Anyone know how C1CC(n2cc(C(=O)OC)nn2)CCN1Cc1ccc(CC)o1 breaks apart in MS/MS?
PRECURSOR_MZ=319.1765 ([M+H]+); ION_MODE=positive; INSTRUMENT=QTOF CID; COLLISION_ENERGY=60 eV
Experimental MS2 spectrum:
mz: 109.0653 94.0420 79.0550 81.0705 77.0390
Abund: 999 213 91 56 29
label: [C7H9O+] [C4H4N3+] [C6H7+] [C6H9+] [C6H5+]
CCS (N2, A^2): 267.4
